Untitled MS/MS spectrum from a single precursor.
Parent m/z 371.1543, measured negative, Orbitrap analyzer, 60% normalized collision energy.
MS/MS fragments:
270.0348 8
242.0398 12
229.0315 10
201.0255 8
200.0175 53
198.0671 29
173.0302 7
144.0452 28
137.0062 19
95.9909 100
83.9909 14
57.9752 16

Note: [M-H]- assumed; M = 371.1543 + 1.0073 = 372.1616 Da.
Exam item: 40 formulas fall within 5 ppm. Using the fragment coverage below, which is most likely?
C19H24N4O2S -1.1 ppm, 100%
C14H25ClN8S +1.2 ppm, 91%
C12H21FN10OS +3.0 ppm, 93%
Note: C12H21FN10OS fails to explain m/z 270.0348, but C19H24N4O2S accounts for it as C13H8N3O2S-.
Preferred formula C19H24N4O2S -- -1.1 ppm, RDBE 10, strongest fragment support.
Interpreting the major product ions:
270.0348 C13H8N3O2S-, loss of C6H15N
242.0398 C12H8N3OS-, loss of C7H15NO
198.0671 C11H8N3O-, loss of C8H15NOS
95.9909 C4H2NS-, loss of C15H21N3O2
Q: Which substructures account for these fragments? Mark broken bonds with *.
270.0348 *C(=O)CSc1ccc(NC(=O)c2ccccc2)nn1
242.0398 *CSc1ccc(NC(=O)c2ccccc2)nn1
198.0671 *c1ccc(NC(=O)c2ccccc2)nn1
Solution: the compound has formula C19H24N4O2S and SMILES c1(C(=O)Nc2ccc(SCC(=O)N(C(C)C)C(C)C)nn2)ccccc1.
